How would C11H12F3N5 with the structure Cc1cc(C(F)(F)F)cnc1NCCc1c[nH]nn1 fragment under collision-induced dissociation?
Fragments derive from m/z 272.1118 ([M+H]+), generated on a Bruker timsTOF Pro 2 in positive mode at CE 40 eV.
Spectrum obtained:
mz_values = np.array([68.050,96.056,131.073,133.027,140.031,157.058,160.037,172.038,176.056,177.064,178.053,185.045,189.064,200.068,212.056,227.080])
intensity_values = np.array([0.05,0.08,0.05,0.05,0.18,0.03,0.72,0.03,0.04,0.28,0.07,0.09,1.00,0.07,0.05,0.13])
ion = ["","C4H6N3+","","","C7H4F2N+","C7H7F2N2+","C7H5F3N+","C8H5F3N+","C7H7F3N2+","C7H8F3N2+","","C9H6F3N+","C8H8F3N2+","","",""]
